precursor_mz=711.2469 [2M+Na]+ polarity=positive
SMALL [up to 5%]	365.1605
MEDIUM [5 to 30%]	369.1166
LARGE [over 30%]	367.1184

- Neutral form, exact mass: 344.1292
- Molecular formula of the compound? C19H21ClN2O2
- Formula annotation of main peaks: 367.1184 C19H21ClN2NaO2+
- Which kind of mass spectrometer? Bruker timsTOF Pro 2
- CE: 40 eV
- Collision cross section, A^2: 251.8
